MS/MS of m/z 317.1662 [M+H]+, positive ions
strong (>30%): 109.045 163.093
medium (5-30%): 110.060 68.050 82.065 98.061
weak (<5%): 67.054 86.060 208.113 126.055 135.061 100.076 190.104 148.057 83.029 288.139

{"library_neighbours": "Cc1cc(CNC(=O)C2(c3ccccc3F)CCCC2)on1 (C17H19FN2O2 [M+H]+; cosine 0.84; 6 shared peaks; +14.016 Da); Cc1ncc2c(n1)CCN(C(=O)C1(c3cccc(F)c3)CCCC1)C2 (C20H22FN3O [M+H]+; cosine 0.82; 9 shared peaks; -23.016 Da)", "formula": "C18H21FN2O2", "fragments": "163.093 C11H12F+, 110.060 C6H8NO+, 109.045 C7H6F+, 82.065 C5H8N+, 68.050 C4H6N+", "diagnostic_ions": "109.045 = fluorobenzyl", "name": "N-[(3,5-dimethyl-1,2-oxazol-4-yl)methyl]-1-(3-fluorophenyl)cyclopentane-1-carboxamide", "smiles": "Cc1noc(C)c1CNC(=O)C1(c2cccc(F)c2)CCCC1", "instrument": "Bruker timsTOF Pro 2", "collision_energy": "40 eV", "ccs": "172.4"}
